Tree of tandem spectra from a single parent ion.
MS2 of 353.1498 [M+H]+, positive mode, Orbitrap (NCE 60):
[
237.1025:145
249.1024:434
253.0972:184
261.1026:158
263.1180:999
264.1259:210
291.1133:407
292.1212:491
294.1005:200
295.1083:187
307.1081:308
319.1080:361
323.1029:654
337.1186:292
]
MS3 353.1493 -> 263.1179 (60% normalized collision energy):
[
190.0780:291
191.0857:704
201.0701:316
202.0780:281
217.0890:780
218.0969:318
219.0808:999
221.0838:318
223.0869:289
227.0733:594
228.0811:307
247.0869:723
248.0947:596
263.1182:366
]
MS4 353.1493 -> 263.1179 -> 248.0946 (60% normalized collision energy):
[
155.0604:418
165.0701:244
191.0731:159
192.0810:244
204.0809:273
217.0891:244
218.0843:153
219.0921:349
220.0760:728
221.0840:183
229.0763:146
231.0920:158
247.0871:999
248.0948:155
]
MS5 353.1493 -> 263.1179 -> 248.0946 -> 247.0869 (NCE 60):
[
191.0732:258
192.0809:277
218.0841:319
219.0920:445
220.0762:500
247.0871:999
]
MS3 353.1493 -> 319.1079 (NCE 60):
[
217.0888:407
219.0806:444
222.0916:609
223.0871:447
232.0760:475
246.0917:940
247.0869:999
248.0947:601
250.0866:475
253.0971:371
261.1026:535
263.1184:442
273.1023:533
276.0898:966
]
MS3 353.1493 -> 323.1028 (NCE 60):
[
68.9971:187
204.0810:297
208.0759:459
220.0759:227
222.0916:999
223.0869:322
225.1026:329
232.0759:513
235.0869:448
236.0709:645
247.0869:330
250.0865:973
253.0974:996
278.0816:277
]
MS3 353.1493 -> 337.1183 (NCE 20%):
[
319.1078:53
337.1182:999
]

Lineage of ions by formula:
C20H21N2O4+ -(C3H6O3)-> C17H15N2O+ -(CH3)-> C16H12N2O+ -(H)-> C16H11N2O+
C20H21N2O4+ -(CH6O)-> C19H15N2O3+
C20H21N2O4+ -(C2H6)-> C18H15N2O4+
C20H21N2O4+ -(CH4)-> C19H17N2O4+
formula: C20H20N2O4
smiles: COc1cc(-c2cc(-c3cccc(O)c3)cnc2N)cc(OC)c1OC
